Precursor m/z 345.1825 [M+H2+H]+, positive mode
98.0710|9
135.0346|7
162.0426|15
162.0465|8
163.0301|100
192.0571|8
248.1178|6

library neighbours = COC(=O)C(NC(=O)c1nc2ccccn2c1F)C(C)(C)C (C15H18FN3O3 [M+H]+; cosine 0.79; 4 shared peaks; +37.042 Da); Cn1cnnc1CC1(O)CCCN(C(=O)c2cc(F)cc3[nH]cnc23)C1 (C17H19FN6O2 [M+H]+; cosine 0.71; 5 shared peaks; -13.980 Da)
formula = C17H19FN6O
fragments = 192.0571 C9H7FN3O+; 163.0301 C8H4FN2O+; 162.0465 C8H5FN3+; 135.0346 C7H4FN2+; 98.0710 C4H8N3+
smiles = Cc1nc(C)n(C2CCCN(C(=O)c3cc(F)cc4[nH]cnc34)C2)n1
instrument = Bruker timsTOF Pro 2
collision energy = 40 eV
